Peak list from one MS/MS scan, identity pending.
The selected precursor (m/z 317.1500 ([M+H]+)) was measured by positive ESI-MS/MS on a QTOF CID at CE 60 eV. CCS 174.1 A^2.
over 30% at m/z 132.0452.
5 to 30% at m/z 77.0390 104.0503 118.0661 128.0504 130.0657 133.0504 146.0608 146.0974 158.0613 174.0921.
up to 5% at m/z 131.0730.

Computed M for [M+H]+: 317.1500 - 1.0073 = 316.1427
Tolerance 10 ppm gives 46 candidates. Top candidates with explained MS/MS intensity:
C10H20N8O2S -0.9 ppm, 77%
C17H20N2O4 +1.3 ppm, 98%
C10H17FN8O3 +6.2 ppm, 79%
C15H17FN6O -6.5 ppm, 94%
Scoring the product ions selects C17H20N2O4 (mass error +1.3 ppm, RDBE 9).
Sub-formulas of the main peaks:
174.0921 C11H12NO+, loss of C6H9NO3
146.0608 C9H8NO+, loss of C8H13NO3
132.0452 C8H6NO+, loss of C9H15NO3
130.0657 C9H8N+, loss of C8H13NO4
128.0504 C9H6N+, loss of C8H15NO4
Fragment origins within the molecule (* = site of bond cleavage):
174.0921 *CCC1Cc2ccccc2NC1=O
146.0608 *C1Cc2ccccc2NC1=O
132.0452 *Cc1ccccc1NC(*)=O
Correct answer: COC(=O)C1(NC(=O)CCC2Cc3ccccc3NC2=O)CC1 with formula C17H20N2O4
